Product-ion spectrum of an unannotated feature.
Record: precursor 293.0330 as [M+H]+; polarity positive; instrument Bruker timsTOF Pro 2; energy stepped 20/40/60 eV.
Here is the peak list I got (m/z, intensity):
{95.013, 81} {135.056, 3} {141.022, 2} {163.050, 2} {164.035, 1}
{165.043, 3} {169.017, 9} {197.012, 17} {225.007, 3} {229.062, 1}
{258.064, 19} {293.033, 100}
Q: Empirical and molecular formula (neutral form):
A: C13H9ClN2O4
Q: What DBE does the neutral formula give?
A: 10
Q: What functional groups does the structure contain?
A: amide, lactam, benzene ring, furan, aryl chloride
Q: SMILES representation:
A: O=C1COc2cc(NC(=O)c3ccco3)c(Cl)cc2N1
